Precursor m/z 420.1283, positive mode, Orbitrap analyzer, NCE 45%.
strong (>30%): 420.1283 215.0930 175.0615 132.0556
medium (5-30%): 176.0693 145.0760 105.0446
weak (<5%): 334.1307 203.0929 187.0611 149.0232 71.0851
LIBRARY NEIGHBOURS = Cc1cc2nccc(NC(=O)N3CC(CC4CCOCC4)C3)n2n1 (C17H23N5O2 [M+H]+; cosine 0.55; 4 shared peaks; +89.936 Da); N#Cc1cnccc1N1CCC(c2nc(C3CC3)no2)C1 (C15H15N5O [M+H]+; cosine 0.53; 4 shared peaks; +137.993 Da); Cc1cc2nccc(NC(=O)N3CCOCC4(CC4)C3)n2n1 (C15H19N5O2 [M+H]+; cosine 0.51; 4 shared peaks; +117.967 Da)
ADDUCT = [M+H]+
FORMULA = C19H16F3N5O3
FRAGMENTS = 215.0930 C11H11N4O+, 203.0929 C10H11N4O+, 187.0611 C9H7N4O+, 176.0693 C8H8N4O+, 175.0615 C8H7N4O+
SMILES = O=C(Cn1nc(-c2cccnc2)n(C2CC2)c1=O)Nc1ccc(OC(F)(F)F)cc1
